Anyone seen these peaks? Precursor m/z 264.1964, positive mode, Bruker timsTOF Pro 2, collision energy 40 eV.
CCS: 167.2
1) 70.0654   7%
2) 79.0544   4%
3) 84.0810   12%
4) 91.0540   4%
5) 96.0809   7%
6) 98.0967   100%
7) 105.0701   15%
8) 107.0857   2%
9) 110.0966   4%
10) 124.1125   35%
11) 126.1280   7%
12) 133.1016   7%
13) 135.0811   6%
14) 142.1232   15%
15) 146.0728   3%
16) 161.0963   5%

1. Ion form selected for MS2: [M+H]+
2. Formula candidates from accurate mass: C16H25NO2 (+2.3 ppm), C11H26ClN5 (+5.5 ppm), C9H22FN7O (+8.1 ppm); 5 CHNOPSFCl formulas within 10 ppm
3. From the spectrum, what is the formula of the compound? C16H25NO2
4. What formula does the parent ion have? C16H26NO2+
5. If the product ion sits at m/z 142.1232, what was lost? C8H10O
6. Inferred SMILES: Cc1cc(C)cc(OCC(O)CN2CCCCC2)c1
